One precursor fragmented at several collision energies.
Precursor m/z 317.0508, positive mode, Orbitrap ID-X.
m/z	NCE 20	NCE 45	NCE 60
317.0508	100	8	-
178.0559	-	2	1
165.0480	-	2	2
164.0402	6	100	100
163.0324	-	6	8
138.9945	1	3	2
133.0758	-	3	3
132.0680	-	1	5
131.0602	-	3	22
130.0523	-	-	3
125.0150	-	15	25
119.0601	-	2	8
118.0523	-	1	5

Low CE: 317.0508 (C16H14ClN2OS+) most intense. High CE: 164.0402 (C8H8N2S+) most intense.
- In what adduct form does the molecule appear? [M+H]+
- Chemical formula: C16H13ClN2OS
- Putative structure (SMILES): Cn1c(SCC(=O)c2ccc(Cl)cc2)nc2ccccc21
